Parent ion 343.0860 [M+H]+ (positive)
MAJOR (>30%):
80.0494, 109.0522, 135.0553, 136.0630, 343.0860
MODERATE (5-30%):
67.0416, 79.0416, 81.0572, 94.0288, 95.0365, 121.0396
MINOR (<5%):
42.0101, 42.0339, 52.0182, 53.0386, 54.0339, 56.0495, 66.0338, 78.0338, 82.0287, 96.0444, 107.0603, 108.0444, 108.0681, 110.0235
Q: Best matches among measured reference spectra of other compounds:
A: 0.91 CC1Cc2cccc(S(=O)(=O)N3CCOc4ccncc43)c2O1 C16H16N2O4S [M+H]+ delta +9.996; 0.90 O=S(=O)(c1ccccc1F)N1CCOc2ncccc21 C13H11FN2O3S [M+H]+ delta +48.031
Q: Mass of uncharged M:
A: 342.0787
Q: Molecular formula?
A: C16H14N4O3S
Q: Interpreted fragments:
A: 136.0630 C7H8N2O+; 135.0553 C7H7N2O+; 121.0396 C6H5N2O+; 109.0522 C6H7NO+; 95.0365 C5H5NO+; 94.0288 C5H4NO+; 81.0572 C5H7N+; 80.0494 C5H6N+
Q: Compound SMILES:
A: O=S(=O)(c1cnn(-c2ccccc2)c1)N1CCOc2ccncc21
Q: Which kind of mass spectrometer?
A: Orbitrap ID-X, MSn scans merged into one pseudo-MS2
Q: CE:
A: merged NCE 20/40/45/60
